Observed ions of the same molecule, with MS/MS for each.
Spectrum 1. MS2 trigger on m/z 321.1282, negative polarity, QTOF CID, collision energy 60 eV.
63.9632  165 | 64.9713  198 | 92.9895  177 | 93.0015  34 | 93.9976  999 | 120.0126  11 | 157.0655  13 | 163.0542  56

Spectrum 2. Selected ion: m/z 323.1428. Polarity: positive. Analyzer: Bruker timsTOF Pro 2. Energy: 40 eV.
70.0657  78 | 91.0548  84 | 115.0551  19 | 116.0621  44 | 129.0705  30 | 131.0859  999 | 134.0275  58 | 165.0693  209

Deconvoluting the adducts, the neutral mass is 322.1355 from 321.1282 as [M-H]-, 322.1355 from 323.1428 as [M+H]+.
1. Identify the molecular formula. C16H22N2O3S
2. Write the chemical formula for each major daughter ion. from the [M+H]+ precursor, 165.0693 C5H13N2O2S+; 134.0275 C4H8NO2S+; 131.0859 C10H11+; 91.0548 C7H7+; 70.0657 C4H8N+
3. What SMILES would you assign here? CNS(=O)(=O)C1CCN(C(=O)Cc2ccc3c(c2)CCC3)C1
4. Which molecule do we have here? 1-[2-(2,3-dihydro-1H-inden-5-yl)acetyl]-N-methylpyrrolidine-3-sulfonamide
